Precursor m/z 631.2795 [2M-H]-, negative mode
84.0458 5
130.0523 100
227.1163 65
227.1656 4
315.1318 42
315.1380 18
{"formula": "C17H20N2O4", "smiles": "C(CC(=O)N1CCOC(C(=O)O)C1)c1c[nH]c2c(C)cccc12", "instrument": "Bruker timsTOF Pro 2", "collision_energy": "60 eV", "ccs": "237.8"}
